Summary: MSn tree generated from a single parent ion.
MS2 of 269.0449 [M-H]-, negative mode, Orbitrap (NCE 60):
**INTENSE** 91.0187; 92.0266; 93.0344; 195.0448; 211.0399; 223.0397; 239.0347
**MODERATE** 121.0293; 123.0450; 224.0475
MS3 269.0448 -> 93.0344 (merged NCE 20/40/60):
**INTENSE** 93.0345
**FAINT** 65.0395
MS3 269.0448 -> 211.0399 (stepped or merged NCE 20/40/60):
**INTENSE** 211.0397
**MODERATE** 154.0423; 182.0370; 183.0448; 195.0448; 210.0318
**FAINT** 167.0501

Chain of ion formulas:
C15H9O5- -(C9H4O4)-> C6H5O-
C15H9O5- -(C2H2O2)-> C13H7O3-
formula: C15H10O5
name: 3,7,4'-Trihydroxyflavone
smiles: O=c1c(O)c(-c2ccc(O)cc2)oc2cc(O)ccc12
main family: Fabaceae
